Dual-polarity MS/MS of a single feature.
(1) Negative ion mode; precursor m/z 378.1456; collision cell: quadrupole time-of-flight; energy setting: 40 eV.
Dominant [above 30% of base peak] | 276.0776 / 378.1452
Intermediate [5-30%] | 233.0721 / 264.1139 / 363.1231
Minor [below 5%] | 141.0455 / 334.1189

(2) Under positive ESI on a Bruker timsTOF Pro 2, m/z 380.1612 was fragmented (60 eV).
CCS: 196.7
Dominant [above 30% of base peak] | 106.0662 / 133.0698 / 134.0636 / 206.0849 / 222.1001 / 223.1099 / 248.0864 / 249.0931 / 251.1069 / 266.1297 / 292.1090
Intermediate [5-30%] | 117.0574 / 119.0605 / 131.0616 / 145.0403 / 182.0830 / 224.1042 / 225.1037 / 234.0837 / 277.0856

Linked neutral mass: 379.1529 from 378.1456 as [M-H]-, 379.1539 from 380.1612 as [M+H]+
Q: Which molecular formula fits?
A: C21H21N3O4
Q: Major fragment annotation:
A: from the [M+H]+ precursor, 292.1090 C17H14N3O2+; 266.1297 C16H16N3O+; 206.0849 C14H10N2+
Q: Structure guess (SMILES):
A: COc1cccc(-c2cc(NC(=O)C3COCCO3)n(-c3ccccc3)n2)c1
